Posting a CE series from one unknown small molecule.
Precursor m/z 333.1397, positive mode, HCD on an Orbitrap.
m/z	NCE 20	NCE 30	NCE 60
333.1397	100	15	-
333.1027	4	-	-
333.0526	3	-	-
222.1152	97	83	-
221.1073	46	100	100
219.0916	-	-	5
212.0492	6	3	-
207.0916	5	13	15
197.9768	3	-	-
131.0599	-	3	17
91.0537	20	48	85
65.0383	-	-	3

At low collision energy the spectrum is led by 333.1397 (C21H18FN2O+); at high energy, 221.1073 (C15H13N2+) takes over.
- Adduct: [M+H]+
- What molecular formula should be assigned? C21H17FN2O
- Which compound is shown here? 1-benzyl-2-[(4-fluorophenoxy)methyl]-1H-benzimidazole
- SMILES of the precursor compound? Fc1ccc(OCc2nc3ccccc3n2Cc2ccccc2)cc1
